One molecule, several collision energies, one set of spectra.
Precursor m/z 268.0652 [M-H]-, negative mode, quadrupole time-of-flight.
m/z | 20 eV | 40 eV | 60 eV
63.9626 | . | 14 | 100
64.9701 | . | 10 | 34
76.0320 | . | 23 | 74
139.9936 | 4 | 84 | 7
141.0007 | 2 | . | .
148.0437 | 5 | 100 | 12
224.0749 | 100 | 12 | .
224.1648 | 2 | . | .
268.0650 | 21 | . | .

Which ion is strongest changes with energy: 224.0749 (C11H14NO2S-) at the low end, 63.9626 (O2S-) at the high end.
1. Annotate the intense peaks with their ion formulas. 224.0749 C11H14NO2S-, 148.0437 C5H10NO2S-, 139.9936 C6H4O2S-, 76.0320 C6H4-, 64.9701 HO2S-, 63.9626 O2S-
2. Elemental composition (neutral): C12H15NO4S
3. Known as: 4-(piperidine-1-sulfonyl)benzoic acid
4. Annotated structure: C1CCN(S(=O)(=O)c2ccc(C(=O)O)cc2)CC1
